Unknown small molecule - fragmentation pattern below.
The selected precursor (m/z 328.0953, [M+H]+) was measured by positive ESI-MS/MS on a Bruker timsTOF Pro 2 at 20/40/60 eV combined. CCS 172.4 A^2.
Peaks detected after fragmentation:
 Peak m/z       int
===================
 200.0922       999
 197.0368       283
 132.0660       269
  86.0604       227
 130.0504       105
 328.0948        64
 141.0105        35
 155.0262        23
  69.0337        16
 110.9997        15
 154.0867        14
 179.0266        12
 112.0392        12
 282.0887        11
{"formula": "C15H18ClNO5", "smiles": "O=C(O)C1COCCN1C(=O)CCCOc1ccccc1Cl"}
